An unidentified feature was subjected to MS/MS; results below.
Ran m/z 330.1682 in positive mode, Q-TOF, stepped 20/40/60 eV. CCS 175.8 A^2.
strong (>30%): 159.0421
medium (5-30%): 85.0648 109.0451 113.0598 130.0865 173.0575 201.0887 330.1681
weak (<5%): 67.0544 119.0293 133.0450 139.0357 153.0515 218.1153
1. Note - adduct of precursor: [M+H]+
2. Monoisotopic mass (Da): 329.1603
3. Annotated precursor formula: C17H23F3NO2+
4. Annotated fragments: 201.0887 C11H12F3+, 159.0421 C8H6F3+, 130.0865 C6H12NO2+
5. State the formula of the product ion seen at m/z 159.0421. C8H6F3+
6. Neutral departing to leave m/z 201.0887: C6H11NO2
7. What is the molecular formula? C17H22F3NO2
8. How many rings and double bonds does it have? 6
9. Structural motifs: amide, benzene ring, trifluoromethyl
10. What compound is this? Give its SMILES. CC(C)C(NC(=O)C1CCOCC1)c1cccc(C(F)(F)F)c1
